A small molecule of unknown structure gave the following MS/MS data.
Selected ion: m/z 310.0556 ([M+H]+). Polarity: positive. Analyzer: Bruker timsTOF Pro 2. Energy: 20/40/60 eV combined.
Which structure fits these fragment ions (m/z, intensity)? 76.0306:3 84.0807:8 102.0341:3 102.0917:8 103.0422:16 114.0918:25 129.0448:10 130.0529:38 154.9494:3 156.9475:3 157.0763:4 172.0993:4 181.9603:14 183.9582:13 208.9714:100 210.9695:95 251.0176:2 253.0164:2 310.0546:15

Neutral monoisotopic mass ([M+H]+): 310.0556 - 1.0073 = 309.0483 Da
Allowing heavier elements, C13H16BrN3O fits at +2.1 ppm (RDBE 7).
Annotated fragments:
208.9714 C8H6BrN2+, loss of C5H11NO
181.9603 C7H5BrN+, loss of C6H12N2O
130.0529 C8H6N2+, loss of C5H11BrNO
129.0448 C8H5N2+, loss of C5H12BrNO
114.0918 C6H12NO+, loss of C7H5BrN2
103.0422 C7H5N+, loss of C6H12BrN2O
84.0807 C5H10N+, loss of C8H7BrN2O
Fragment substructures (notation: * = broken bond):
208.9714 *CNc1ccc(Br)cc1C#N
181.9603 *c1ccc(Br)cc1C#N
130.0529 *CNc1ccc(*)cc1C#N
129.0448 *CNc1ccc(*)cc1C#N
Spectrum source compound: CNC(=O)C(C)(C)CNc1ccc(Br)cc1C#N, C13H16BrN3O.
